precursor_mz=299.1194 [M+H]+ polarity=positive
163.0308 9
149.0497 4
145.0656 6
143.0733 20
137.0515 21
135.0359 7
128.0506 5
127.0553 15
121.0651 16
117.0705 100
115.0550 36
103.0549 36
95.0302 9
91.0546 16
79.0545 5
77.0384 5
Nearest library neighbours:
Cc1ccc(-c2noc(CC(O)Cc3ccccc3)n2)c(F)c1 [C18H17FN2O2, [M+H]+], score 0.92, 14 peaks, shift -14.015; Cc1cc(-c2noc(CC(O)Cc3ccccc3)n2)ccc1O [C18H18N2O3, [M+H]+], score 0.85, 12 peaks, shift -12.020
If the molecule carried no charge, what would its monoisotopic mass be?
298.1118
Elemental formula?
C17H15FN2O2
Major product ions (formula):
137.0515 C7H6FN2+; 121.0651 C8H9O+; 91.0546 C7H7+
Substructure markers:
91.0546 = benzyl/tropylium, 77.0384 = phenyl
Annotation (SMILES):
OC(Cc1ccccc1)Cc1nc(-c2ccc(F)cc2)no1
Which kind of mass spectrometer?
Bruker timsTOF Pro 2
CE:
40 eV
CCS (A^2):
163.0
